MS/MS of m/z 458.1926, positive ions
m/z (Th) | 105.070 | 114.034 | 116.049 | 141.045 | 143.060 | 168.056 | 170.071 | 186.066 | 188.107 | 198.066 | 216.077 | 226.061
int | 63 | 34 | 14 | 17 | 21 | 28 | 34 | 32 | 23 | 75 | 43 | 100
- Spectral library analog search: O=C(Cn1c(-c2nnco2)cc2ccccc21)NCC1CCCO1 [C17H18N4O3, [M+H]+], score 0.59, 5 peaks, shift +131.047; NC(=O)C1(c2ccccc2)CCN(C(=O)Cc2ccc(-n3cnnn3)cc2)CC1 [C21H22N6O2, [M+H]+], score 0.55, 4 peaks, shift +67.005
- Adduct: [M+H]+
- MolecularFormula: C24H23N7O3
- Major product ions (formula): 188.107 C12H14NO+; 143.060 C9H7N2+; 141.045 C9H5N2+; 116.049 C8H6N+; 114.034 C8H4N+; 105.070 C8H9+
- Calc. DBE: 17
- Structural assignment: O=C(Cn1cnc2c(nnn2-c2ccccc2)c1=O)NCc1ccccc1CN1CCCC1=O
- MS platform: Orbitrap ID-X, MSn scans merged into one pseudo-MS2
- CE: NCE 20/30/40/60 merged
